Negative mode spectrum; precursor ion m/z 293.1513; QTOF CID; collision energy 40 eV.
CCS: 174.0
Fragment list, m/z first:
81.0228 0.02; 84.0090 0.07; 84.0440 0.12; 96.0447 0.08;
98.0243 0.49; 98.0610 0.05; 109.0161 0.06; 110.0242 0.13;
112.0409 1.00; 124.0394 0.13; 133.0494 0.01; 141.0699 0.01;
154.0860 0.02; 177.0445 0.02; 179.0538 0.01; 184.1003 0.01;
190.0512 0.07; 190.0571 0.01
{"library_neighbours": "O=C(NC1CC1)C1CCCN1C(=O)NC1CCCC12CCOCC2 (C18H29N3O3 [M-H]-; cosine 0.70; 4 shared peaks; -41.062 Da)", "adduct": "[M-H]-", "neutral_mass": "294.1580", "formula": "C15H22N2O4", "smiles": "CCC(C)(O)CNC(=O)C1CC(=O)N(Cc2ccco2)C1"}
